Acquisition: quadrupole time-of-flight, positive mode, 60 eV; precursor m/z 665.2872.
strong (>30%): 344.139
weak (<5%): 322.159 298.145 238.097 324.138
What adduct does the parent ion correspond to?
[2M+Na]+
What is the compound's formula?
C19H19N3O2
Annotation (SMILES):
C(=O)(c1cccc(-c2noc(C)n2)c1)N(CC)c1ccccc1C
